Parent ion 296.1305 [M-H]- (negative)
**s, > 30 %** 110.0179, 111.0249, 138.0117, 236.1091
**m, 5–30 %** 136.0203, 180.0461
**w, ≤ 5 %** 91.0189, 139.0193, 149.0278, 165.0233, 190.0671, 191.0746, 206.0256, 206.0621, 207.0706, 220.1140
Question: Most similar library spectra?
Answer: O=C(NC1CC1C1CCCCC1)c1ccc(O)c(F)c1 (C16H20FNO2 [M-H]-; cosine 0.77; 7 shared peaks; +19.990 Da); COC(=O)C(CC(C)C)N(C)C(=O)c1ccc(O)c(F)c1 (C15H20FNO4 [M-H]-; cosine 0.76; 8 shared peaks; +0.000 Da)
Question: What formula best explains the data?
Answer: C15H20FNO4
Question: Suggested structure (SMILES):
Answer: c1cc(O)c(F)cc1C(=O)NC(CC(C)CC)C(=O)OC
Question: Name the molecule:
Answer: methyl 2-[(3-fluoro-4-hydroxyphenyl)formamido]-4-methylhexanoate
Question: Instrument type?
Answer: Bruker timsTOF Pro 2
Question: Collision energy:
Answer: 40 eV
Question: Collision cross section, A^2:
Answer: 178.6
